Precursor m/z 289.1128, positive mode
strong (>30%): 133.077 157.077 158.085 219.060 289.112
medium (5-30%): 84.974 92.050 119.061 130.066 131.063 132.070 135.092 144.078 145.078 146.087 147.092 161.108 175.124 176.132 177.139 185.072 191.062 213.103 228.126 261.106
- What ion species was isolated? [M+H]+
- Neutral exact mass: 288.1045
- MolecularFormula: C14H16N4OS
- Which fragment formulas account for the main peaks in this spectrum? 175.124 C11H15N2+; 158.085 C10H10N2+; 157.077 C10H9N2+; 133.077 C8H9N2+; 119.061 C7H7N2+
- Write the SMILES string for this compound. CC1CCN(C)c2ccccc2N1C(=O)c1csnn1
- Can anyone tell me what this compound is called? 2,5-dimethyl-1-(1,2,3-thiadiazole-4-carbonyl)-2,3,4,5-tetrahydro-1H-1,5-benzodiazepine
- Instrument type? Bruker timsTOF Pro 2
- Energy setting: 20/40/60 eV combined
- CCS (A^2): 158.1
